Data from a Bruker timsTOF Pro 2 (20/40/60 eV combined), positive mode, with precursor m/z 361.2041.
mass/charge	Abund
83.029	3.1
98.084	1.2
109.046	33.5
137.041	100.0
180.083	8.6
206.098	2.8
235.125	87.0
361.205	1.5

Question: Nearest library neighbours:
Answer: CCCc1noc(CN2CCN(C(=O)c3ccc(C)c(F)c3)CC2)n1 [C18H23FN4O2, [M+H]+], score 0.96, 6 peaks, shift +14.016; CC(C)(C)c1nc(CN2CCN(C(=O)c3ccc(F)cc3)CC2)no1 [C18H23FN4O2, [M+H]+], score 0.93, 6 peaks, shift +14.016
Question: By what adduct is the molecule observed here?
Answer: [M+H]+
Question: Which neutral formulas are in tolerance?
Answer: C11H27ClF2N8O (+1.1 ppm), C19H25FN4O2 (+1.9 ppm), C12H30FN4O5P (+8.4 ppm); 52 CHNOPSFCl formulas within 10 ppm
Question: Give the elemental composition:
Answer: C19H25FN4O2
Question: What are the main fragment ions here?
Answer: 235.125 C13H16FN2O+, 137.041 C8H6FO+, 109.046 C7H6F+
Question: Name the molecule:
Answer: 1-(3-fluoro-4-methylbenzoyl)-4-{[3-(2-methylpropyl)-1,2,4-oxadiazol-5-yl]methyl}piperazine
Question: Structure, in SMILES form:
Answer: Cc1ccc(C(=O)N2CCN(Cc3nc(CC(C)C)no3)CC2)cc1F
